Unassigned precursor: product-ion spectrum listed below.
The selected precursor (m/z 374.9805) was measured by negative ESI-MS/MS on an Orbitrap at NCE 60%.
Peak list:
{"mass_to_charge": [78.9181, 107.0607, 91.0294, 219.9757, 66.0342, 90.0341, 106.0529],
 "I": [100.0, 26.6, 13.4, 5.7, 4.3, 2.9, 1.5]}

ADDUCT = [M-H]-
NEUTRAL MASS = 375.9881
FORMULA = C16H13BrN2O2S
RDBE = 11
GROUPS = sulfonamide, benzene ring, pyridine, aryl bromide
SMILES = Cc1cccc(NS(=O)(=O)c2ccc(Br)c3ccccc23)n1
